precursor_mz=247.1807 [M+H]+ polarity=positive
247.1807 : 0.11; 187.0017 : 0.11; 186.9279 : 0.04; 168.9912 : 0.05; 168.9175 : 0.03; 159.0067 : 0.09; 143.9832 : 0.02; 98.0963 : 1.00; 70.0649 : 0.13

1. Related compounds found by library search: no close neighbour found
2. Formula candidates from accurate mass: C15H22N2O (+0.9 ppm), C12H23FN2O2 (-3.8 ppm)
3. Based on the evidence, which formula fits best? C15H22N2O
4. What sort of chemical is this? Organoheterocyclic compounds > Piperidines > Piperidinecarboxylic acids and derivatives
5. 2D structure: Cc1cccc(C)c1NC(=O)C1CCCCN1C
6. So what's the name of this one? mepivacaine
7. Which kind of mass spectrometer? Orbitrap ID-X
8. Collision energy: NCE 20/30/60 merged
